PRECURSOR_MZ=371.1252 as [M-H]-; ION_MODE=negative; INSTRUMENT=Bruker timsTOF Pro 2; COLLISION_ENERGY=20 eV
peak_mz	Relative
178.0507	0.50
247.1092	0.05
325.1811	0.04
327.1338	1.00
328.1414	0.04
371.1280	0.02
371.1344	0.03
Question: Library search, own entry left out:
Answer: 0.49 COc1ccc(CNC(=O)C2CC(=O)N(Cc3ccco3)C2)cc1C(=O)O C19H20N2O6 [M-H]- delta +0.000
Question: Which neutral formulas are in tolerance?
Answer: C19H20N2O6 (+0.9 ppm), C15H27F2O4PS (-2.9 ppm), C13H21F4N4O2P (-3.6 ppm); 111 CHNOPSFCl formulas within 10 ppm
Question: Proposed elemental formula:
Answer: C19H20N2O6
Question: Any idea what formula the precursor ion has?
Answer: C19H19N2O6-
Question: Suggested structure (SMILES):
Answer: COc1ccc(CN2CC(C(=O)NCc3ccc(C(=O)O)o3)CC2=O)cc1
Question: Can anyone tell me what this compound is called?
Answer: 5-[({1-[(4-methoxyphenyl)methyl]-5-oxopyrrolidin-3-yl}formamido)methyl]furan-2-carboxylic acid
